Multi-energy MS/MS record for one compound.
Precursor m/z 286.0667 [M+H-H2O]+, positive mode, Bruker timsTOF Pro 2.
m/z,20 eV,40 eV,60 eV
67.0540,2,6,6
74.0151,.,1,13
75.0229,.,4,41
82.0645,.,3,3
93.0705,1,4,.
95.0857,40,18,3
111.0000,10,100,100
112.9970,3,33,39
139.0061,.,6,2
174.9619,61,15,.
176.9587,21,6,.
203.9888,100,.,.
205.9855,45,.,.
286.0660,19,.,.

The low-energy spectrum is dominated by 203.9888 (C7H7ClNO2S+), the high-energy spectrum by 111.0000 (C6H4Cl+).
Question: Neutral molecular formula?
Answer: C13H18ClNO3S
Question: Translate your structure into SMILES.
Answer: O=S(=O)(NCC(O)C1CCCC1)c1cccc(Cl)c1
